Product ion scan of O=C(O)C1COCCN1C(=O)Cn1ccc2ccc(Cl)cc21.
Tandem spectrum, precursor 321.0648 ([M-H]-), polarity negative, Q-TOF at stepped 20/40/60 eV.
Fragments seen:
> 30 %: m/z 208.0173
5–30 %: m/z 164.0274, 277.0763
≤ 5 %: m/z 130.0507, 190.0065, 321.0667
